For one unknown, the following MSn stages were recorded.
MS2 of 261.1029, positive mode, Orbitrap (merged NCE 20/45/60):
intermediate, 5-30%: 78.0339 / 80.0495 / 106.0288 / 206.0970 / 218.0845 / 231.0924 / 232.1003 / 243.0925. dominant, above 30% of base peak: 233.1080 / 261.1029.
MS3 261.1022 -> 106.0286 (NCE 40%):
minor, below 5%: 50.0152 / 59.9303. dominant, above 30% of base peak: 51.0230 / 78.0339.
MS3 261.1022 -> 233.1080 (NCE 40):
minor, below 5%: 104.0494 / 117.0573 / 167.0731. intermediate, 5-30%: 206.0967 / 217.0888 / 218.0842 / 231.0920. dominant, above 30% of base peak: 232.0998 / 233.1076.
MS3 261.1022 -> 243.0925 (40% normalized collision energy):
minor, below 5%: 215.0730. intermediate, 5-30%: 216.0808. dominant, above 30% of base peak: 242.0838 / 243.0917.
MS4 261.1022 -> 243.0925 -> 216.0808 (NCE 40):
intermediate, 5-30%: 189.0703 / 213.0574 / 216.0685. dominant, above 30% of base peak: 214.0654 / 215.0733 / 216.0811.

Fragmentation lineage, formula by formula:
C17H13N2O+ -(C11H9N)-> C6H4NO+
C17H13N2O+ -(CO)-> C16H13N2+
C17H13N2O+ -(H2O)-> C17H11N2+ -(CHN)-> C16H10N+
Which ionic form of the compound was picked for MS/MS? [M+H]+. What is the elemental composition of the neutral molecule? C17H12N2O. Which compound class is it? Organoheterocyclic compounds > Quinolines and derivatives. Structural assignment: O=C(C=Cc1ccc2ccccc2n1)c1ccncc1.
